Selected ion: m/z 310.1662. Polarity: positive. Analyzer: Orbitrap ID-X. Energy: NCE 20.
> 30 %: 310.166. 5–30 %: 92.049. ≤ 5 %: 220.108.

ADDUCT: [M+H]+
NEUTRAL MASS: 309.1590
PRECURSOR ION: C17H20N5O+
FORMULA: C17H19N5O
RDBE: 11
GROUPS: amide, pyridine, pyrazole, pyrimidine
SMILES: CC(C)(C)c1cc(C(=O)NCc2cccnc2)nc2ccnn12
NAME: 7-TERT-BUTYL-N-[(PYRIDIN-3-YL)METHYL]PYRAZOLO[1,5-A]PYRIMIDINE-5-CARBOXAMIDE
